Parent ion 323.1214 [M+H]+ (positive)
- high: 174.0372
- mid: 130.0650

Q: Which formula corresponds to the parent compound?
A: C19H18N2OS
Q: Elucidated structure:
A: Cc1cccc(C)c1NC(=O)CSc1cccc2cccnc12
Q: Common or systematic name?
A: N-(2,6-dimethylphenyl)-2-(8-quinolinylsulfanyl)acetamide
Q: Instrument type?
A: Orbitrap ID-X
Q: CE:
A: NCE 60%
